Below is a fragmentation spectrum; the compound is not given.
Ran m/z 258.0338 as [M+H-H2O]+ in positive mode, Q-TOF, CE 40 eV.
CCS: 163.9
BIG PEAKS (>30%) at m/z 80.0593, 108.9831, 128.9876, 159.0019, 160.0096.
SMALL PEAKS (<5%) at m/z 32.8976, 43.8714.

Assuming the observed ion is [M+H-H2O]+, M is 258.0338 + 17.0033 = 275.0371 Da.
Only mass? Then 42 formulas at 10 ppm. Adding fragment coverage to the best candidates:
C9H10FN3O4S -1.9 ppm, 86%
C11H11ClFNO4 +3.7 ppm, 86%
C10H14NO4PS -3.7 ppm, 86%
C10H11FNO5P +4.4 ppm, 86%
C11H11ClFNO4 or C9H10FN3O4S? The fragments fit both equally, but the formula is C11H11ClFNO4 (+3.7 ppm, RDBE 6).
Annotated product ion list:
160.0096 C7H6ClFO+, loss of C4H4NO2
159.0019 C7H5ClFO+, loss of C4H5NO2
108.9831 C6H2Cl+, loss of C5H8FNO3
Substructure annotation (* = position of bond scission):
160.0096 *COc1ccc(F)c(Cl)c1
159.0019 *COc1ccc(F)c(Cl)c1
108.9831 *c1ccc(*)c(Cl)c1
Conclusion: 3-[2-(3-chloro-4-fluorophenoxy)acetamido]propanoic acid, C11H11ClFNO4, O=C(O)CCNC(=O)COc1ccc(F)c(Cl)c1.
